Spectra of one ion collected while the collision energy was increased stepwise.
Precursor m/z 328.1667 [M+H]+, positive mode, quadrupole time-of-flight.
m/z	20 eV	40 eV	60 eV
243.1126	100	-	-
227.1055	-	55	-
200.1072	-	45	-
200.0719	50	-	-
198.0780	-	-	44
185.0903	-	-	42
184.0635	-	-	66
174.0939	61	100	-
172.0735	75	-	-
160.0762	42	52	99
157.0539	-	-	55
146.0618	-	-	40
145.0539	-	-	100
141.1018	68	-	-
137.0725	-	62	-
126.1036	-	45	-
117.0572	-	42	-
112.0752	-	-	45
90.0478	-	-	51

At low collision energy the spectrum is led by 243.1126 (C14H15N2O2+); at high energy, 145.0539 (C9H7NO+) takes over.
FORMULA	C18H21N3O3
NAME	1-(3-cyclopropanecarbonylimidazolidin-1-yl)-2-(5-methoxy-1H-indol-3-yl)ethan-1-one
SMILES	c12ccc(OC)cc1c(CC(=O)N1CCN(C(=O)C3CC3)C1)c[nH]2
